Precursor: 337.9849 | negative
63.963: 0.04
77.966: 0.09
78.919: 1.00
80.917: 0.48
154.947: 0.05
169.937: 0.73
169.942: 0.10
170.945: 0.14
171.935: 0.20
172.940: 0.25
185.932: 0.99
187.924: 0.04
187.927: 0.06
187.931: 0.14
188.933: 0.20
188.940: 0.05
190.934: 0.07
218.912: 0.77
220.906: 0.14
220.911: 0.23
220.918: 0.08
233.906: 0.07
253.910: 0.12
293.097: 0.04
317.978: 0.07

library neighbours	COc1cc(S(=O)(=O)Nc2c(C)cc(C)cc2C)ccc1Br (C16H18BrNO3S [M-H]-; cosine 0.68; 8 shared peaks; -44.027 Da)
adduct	[M-H]-
neutral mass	338.9940
formula	C11H15BrFNO3S
precursor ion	C11H14BrFNO3S-
fragments	317.978 C11H13BrNO3S-, 218.912 C6H4BrO2S-, 172.940 C6H3BrF-, 78.919 Br-, 77.966 NO2S-
neutral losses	FH (hydrogen fluoride) to 317.978
smiles	CC(C)C(CO)NS(=O)(=O)c1cc(Br)ccc1F
instrument	Bruker timsTOF Pro 2
collision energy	40 eV
ccs	161.4
